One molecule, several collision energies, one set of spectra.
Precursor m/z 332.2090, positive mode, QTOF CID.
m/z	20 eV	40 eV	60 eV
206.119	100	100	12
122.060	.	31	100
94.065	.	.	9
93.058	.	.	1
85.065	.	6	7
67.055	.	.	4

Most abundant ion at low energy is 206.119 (C12H16NO2+); at high energy it is 122.060 (C7H8NO+).
1. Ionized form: [M+H]+
2. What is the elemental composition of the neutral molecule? C17H25N5O2
3. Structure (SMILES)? Cc1cc(C(=O)NC(C)c2ncnn2C)c(C)n1C1CCCOC1
4. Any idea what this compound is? 2,5-dimethyl-N-[1-(1-methyl-1H-1,2,4-triazol-5-yl)ethyl]-1-(oxan-3-yl)-1H-pyrrole-3-carboxamide
